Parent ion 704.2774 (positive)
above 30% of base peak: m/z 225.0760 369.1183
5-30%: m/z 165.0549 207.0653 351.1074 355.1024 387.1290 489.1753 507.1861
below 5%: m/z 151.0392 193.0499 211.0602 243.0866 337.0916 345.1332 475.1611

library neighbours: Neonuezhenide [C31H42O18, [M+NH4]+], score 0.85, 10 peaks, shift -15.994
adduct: [M+NH4]+
formula: C31H42O17
fragments: 369.1183 C17H21O9+, 225.0760 C11H13O5+, 165.0549 C9H9O3+
rdbe: 11
np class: Terpenoids > Monoterpenoids > Secoiridoid monoterpenoids
groups: ester, phenol, alcohol, methoxy, glycoside, benzene ring
smiles: CC=C1C(OC2OC(CO)C(O)C(O)C2O)OC=C(C(=O)OC)C1CC(=O)OCC1OC(OCCc2ccc(O)cc2)C(O)C(O)C1O
name: Nuezhenide
reported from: Ligustrum lucidum, Ligustrum japonicum, Syringa vulgaris and others
instrument: Orbitrap ID-X
collision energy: 15% (normalized)
